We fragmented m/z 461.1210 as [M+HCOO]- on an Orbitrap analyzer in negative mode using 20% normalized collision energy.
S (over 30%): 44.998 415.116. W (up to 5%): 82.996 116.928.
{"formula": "C21H24N2O3S2", "fragments": "415.116 C21H23N2O3S2-", "groups": "amide, sulfonamide, benzene ring, piperidine, pyrrolidine, thiophene", "smiles": "c1(S(=O)(=O)N2CC3CC2CC3NC(=O)c2cccs2)ccc2c(c1)CCCC2"}
